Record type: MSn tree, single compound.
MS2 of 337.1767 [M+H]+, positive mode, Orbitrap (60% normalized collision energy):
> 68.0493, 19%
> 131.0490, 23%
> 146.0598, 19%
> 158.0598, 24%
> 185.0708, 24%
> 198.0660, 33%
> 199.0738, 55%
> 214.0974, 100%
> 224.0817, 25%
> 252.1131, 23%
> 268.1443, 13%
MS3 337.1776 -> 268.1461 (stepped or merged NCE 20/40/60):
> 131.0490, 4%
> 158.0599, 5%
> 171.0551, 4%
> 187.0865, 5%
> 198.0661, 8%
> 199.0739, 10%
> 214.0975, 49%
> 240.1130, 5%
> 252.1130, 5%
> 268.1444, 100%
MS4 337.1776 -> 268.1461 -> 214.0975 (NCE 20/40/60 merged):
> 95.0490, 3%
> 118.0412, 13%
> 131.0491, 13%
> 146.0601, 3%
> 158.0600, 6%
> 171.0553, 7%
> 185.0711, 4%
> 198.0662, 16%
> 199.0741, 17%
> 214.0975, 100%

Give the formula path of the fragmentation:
C18H21N6O+ -(C2H3N3)-> C16H18N3O+ -(C4H6)-> C12H12N3O+
Determine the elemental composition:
C18H20N6O
Can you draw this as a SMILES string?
COc1ccccc1-c1ccc(N2CCC(n3ccnn3)CC2)nn1
